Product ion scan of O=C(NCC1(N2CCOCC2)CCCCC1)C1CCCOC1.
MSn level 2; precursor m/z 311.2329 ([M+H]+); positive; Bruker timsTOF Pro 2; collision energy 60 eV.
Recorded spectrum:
major, >30%:
95.086 [C7H11+] 88.076 [C4H10NO+] 67.054 [C5H7+]
moderate, 5-30%:
85.065 [C5H9O+] 112.112 [C7H14N+] 93.070 [C7H9+] 113.060 [C6H9O2+] 70.065 [C4H8N+]
minor, <5%:
77.038 [C6H5+] 80.062 [C6H8+] 65.039 [C5H5+] 91.055 [C7H7+]
Ion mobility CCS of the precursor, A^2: 172.1
